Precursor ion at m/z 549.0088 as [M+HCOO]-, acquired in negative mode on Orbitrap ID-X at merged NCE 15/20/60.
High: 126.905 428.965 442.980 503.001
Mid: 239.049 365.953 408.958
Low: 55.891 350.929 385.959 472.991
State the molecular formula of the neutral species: C17H15F2IN4O4
Structure, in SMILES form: Cn1c(=O)c(F)c(Nc2ccc(I)cc2F)c2c(=O)n(CC(O)CO)cnc21
